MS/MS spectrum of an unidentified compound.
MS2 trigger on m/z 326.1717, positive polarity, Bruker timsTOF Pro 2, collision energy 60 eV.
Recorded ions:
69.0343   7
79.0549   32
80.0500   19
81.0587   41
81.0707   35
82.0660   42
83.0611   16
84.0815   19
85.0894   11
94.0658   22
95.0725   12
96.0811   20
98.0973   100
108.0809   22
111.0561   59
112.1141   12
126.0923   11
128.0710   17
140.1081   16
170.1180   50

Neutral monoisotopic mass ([M+H]+): 326.1717 - 1.0073 = 325.1644 Da
Formula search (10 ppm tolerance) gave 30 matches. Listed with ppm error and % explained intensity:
C15H23N3O5 +2.0 ppm, 100%
C16H19N7O -2.1 ppm, 100%
C9H24N7O4P +5.2 ppm, 100%
NOTE: C15H23N3O5 and C16H19N7O tie on coverage -> reporting C15H23N3O5 (+2.0 ppm, RDBE 6)
Proposed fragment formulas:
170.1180 C9H16NO2+, loss of C6H8N2O3
111.0561 C5H7N2O+, loss of C10H17NO4
98.0973 C6H12N+, loss of C9H12N2O5
82.0660 C5H8N+, loss of C10H16N2O5
81.0707 C6H9+, loss of C9H15N3O5
81.0587 C5H7N+, loss of C10H17N2O5
79.0549 C6H7+, loss of C9H17N3O5
Possible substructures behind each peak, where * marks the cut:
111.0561 *Cc1nc(CC)no1
What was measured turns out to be CCc1noc(COCC(=O)N2CC(C)(C)OC3COCC32)n1, i.e. C15H23N3O5.
